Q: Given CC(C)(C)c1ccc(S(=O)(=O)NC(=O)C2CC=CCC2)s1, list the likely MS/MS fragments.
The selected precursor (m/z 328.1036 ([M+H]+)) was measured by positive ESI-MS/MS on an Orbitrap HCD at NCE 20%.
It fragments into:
57.0698 = 3; 81.0698 = 23; 108.0807 = 15; 109.0647 = 13; 139.0576 = 3; 157.0681 = 13; 202.0354 = 7; 203.0195 = 100; 208.0792 = 2; 220.0462 = 8; 221.0301 = 10; 264.1414 = 3; 272.0409 = 4; 328.1033 = 24
